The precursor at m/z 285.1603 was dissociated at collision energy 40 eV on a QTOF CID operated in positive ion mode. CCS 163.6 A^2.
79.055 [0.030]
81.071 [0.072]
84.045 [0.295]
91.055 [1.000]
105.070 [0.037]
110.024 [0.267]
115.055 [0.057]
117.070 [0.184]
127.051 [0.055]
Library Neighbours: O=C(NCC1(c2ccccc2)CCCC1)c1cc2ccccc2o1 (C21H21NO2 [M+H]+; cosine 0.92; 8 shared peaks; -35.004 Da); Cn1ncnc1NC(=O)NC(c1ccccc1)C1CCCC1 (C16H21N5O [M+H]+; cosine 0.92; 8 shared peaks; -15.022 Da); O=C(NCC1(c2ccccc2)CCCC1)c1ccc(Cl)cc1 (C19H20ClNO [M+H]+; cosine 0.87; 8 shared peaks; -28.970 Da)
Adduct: [M+H]+
Candidate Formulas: C17H20N2O2 (+1.9 ppm), C14H21FN2O3 (-2.1 ppm), C7H18F2N8O2 (+3.3 ppm), C9H24N4O4S (+4.2 ppm), C12H21ClN6 (+4.9 ppm); 23 CHNOPSFCl formulas within 10 ppm
Formula: C17H20N2O2
Fragments: 117.070 C9H9+, 110.024 C5H4NO2+, 91.055 C7H7+, 84.045 C4H6NO+, 81.071 C6H9+
Diagnostic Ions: 91.055 = benzyl/tropylium
Rdbe: 9
Smiles: C1(CNC(=O)c2ncc(C)o2)CCCC1c1ccccc1
